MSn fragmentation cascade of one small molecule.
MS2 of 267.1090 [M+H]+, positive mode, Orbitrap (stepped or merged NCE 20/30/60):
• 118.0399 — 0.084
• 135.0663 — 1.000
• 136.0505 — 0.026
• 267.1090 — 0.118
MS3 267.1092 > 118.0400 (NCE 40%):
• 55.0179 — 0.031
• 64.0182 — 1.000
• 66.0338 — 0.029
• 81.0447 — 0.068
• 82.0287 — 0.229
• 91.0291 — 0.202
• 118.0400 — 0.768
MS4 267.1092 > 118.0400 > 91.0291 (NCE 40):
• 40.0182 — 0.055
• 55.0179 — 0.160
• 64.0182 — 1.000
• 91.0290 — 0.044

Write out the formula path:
C11H15N4O4+ -(C5H11NO4)-> C6H4N3+ -(CHN)-> C5H3N2+
1. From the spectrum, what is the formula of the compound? C11H14N4O4
2. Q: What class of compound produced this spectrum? Nucleosides, nucleotides, and analogues > Pyrrolopyrimidine nucleosides and nucleotides
3. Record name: tubercidin
4. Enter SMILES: Nc1ncnc2c1ccn2C1OC(CO)C(O)C1O
5. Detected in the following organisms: Streptomyces tubercidicus, Plectonema radiosum, Hassallia byssoidea and others
